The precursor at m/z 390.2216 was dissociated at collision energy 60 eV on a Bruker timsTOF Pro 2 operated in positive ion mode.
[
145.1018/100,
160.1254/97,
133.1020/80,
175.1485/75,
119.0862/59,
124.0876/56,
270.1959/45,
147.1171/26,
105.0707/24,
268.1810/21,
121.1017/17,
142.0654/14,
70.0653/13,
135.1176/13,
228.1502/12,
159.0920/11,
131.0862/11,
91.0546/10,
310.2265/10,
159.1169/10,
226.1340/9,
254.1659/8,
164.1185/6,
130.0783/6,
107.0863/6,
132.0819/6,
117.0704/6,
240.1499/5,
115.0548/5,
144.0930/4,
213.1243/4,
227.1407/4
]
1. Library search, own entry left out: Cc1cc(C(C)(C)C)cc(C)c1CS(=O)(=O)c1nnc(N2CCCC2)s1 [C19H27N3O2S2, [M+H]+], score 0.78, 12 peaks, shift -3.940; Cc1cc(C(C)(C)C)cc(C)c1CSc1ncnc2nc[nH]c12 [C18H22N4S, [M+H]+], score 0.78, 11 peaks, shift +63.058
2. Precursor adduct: [M+H]+
3. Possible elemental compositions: C21H28F5N (+0.3 ppm), C21H31N3O2S (+1.6 ppm), C21H28FN3O3 (+7.3 ppm), C17H35Cl2F2N3 (-8.4 ppm); 61 CHNOPSFCl formulas within 10 ppm
4. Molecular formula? C21H31N3O2S
5. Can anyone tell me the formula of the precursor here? C21H32N3O2S+
6. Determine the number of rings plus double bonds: 8
7. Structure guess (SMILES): Cc1cc(C(C)(C)C)cc(C)c1CS(=O)(=O)c1nnc(C(C)C)n1C1CC1
